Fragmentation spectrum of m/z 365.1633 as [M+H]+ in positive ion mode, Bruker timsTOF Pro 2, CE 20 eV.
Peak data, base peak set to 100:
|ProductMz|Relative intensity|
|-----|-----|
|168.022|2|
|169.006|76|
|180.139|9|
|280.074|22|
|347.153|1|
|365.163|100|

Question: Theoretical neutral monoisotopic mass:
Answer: 364.1554
Question: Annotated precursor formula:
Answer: C19H26ClN2O3+
Question: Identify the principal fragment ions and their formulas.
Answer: 280.074 C14H15ClNO3+, 180.139 C11H18NO+, 169.006 C8H6ClO2+
Question: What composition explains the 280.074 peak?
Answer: C14H15ClNO3+
Question: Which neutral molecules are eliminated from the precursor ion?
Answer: C5H11N (piperidine) to 280.074
Question: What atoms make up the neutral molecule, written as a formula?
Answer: C19H25ClN2O3
Question: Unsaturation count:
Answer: 8
Question: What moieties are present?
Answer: amide, methoxy, benzene ring, piperidine, aryl chloride
Question: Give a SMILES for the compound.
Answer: COc1cc(Cl)ccc1C(=O)NC1CCC(C(=O)N2CCCCC2)C1
Question: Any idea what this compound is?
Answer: 4-chloro-2-methoxy-N-[(1S,3R)-3-(piperidine-1-carbonyl)cyclopentyl]benzamide
